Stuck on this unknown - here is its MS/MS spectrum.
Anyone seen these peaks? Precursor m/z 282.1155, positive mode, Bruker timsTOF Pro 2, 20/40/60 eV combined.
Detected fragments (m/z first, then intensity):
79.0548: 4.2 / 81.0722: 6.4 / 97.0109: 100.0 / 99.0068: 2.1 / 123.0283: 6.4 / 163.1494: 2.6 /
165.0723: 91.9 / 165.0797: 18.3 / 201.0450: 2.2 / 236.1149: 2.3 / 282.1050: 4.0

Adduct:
[M+H]+
Neutral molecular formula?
C14H19NO3S
Structure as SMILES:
CC(NC(=O)C1(c2cccs2)CCCCC1)C(=O)O
Molecule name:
(2R)-2-{[1-(thiophen-2-yl)cyclohexyl]formamido}propanoic acid
